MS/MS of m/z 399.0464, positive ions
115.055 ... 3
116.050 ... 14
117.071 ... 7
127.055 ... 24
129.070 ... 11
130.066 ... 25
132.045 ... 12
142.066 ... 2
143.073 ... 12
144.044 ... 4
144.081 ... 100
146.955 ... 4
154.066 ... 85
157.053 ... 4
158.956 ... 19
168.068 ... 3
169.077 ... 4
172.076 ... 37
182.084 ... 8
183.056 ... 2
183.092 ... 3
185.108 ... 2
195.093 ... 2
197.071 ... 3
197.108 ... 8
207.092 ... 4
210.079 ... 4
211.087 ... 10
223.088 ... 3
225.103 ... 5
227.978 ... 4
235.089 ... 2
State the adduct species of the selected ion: [M+H]+. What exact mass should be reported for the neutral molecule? 398.0378. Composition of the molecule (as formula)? C18H15BrN4O2. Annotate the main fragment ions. 172.076 C11H10NO+, 154.066 C11H8N+, 144.081 C10H10N+, 130.066 C9H8N+, 127.055 C10H7+. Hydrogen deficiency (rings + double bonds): 13. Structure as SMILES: O=C(c1cc(Cn2cc(Br)cn2)on1)N1CC2(CC2)c2ccccc21. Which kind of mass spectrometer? Bruker timsTOF Pro 2. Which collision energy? 40 eV. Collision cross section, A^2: 188.7.
